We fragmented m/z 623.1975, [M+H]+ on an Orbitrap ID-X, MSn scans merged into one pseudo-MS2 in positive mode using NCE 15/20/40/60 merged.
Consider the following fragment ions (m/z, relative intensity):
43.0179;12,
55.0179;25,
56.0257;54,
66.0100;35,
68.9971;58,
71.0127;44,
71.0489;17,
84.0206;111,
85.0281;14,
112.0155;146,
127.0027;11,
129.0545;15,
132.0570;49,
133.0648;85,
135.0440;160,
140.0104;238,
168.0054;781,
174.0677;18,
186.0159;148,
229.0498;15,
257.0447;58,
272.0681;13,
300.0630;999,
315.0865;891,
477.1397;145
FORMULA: C29H34O15
SMILES: COc1ccc(-c2cc(=O)c3c(O)c(OC)c(OC4OC(COC5OC(C)C(O)C(O)C5O)C(O)C(O)C4O)cc3o2)cc1
NAME: Pectolinarin
REPORTED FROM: Cirsium japonicum, Linaria vulgaris, Cirsium rhinoceros, among others
